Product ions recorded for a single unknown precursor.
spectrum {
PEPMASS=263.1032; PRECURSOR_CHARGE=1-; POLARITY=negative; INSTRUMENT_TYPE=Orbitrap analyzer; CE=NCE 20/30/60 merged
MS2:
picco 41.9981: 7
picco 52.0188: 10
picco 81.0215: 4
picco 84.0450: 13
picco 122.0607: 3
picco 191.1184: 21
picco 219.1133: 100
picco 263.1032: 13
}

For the [M-H]- case the neutral comes to 263.1032 + 1.0073 = 264.1105 Da.
Candidates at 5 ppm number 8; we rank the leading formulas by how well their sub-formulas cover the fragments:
C13H16N2O4 -2.0 ppm, 100%
C11H18F2N2OS -1.2 ppm, 37%
C8H17ClN6O2 +1.2 ppm, 23%
The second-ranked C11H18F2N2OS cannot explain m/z 219.1133, whereas C13H16N2O4 assigns it as C12H15N2O2-.
Most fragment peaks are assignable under C13H16N2O4, so it is kept (-2.0 ppm, RDBE 7).
Going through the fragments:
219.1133 C12H15N2O2-, loss of carbon dioxide (CO2)
191.1184 C11H15N2O-, loss of C2O3
84.0450 C4H6NO-, loss of C9H9NO3
52.0188 C3H2N-, loss of C10H13NO4
41.9981 CNO-, loss of C12H15NO3; cyanate
Suggested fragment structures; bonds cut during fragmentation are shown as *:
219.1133 *c1ncoc1C1CCCN(C(=O)C2CC2)C1
84.0450 *N(*)C(=O)C1CC1
Hence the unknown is c1nc(C(=O)O)c(C2CCCN(C(=O)C3CC3)C2)o1, corresponding to C13H16N2O4.
